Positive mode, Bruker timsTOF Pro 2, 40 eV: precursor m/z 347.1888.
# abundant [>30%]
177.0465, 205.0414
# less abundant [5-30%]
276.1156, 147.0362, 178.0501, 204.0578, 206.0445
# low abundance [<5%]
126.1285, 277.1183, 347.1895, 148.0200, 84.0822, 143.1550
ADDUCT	[M+H]+
FORMULA	C18H23FN4O2
FRAGMENTS	276.1156 C14H15FN3O2+, 205.0414 C10H6FN2O2+, 204.0578 C10H7FN3O+, 177.0465 C9H6FN2O+, 147.0362 C8H4FN2+, 126.1285 C8H16N+
GROUPS	amide; tertiary amine; benzene ring; pyrrolidine; pyrimidine; aryl fluoride
SMILES	CC(CNC(=O)Cn1cnc2ccc(F)cc2c1=O)CN1CCCC1
